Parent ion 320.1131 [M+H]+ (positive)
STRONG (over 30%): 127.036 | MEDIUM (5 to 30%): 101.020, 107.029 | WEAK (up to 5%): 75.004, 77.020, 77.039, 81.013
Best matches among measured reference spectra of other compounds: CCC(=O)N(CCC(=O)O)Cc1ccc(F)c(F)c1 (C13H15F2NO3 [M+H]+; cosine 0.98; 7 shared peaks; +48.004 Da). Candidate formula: C14H19F2NO3S. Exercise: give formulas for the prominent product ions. 127.036 C7H5F2+, 107.029 C7H4F+. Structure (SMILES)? COCCN(Cc1cccc(F)c1F)C1CCS(=O)(=O)C1. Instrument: Bruker timsTOF Pro 2. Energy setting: 60 eV. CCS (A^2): 165.5.
